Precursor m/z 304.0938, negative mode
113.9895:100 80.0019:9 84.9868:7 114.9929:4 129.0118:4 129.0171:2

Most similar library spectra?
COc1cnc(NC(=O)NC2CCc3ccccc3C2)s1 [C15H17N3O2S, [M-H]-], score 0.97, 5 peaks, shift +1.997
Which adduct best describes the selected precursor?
[M-H]-
Provide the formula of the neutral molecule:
C12H17F2N3O2S
Interpret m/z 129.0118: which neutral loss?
C8H11F2NO
Assigned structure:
COc1cnc(NC(=O)NCCC2CCC(F)(F)C2)s1
Which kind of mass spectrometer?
Bruker timsTOF Pro 2
Collision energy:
40 eV
CCS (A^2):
171.1
